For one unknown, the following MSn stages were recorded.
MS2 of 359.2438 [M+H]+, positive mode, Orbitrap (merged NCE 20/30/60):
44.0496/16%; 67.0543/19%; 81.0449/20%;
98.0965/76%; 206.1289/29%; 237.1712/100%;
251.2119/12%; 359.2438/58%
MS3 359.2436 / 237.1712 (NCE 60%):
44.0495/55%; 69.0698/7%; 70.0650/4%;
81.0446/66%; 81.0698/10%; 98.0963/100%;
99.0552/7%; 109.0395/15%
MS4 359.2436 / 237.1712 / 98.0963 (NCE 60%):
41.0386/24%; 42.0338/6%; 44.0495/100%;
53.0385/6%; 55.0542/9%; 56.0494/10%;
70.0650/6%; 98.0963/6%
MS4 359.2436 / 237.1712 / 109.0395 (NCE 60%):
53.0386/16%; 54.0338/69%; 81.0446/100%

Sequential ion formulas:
C20H31N4O2+, minus C8H10O gives C12H21N4O+, minus C6H9N3O gives C6H12N+
C20H31N4O2+, minus C8H10O gives C12H21N4O+, minus C7H16N2 gives C5H5N2O+
Provide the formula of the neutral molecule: C20H30N4O2. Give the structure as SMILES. CN(C(=O)C1CC2(CCC2)C1)C1CCCN(C(=O)Cc2ccn[nH]2)CC1.
